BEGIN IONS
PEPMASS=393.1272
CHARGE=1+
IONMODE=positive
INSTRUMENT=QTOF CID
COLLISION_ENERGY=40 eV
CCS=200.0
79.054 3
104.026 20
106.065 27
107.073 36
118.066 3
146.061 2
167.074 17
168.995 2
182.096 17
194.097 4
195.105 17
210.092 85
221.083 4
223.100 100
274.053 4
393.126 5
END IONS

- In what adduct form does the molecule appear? [M+H]+
- What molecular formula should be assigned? C22H20N2O3S
- Elucidated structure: Cc1ccc(NS(=O)(=O)c2ccc(C(=O)N3CCc4ccccc43)cc2)cc1
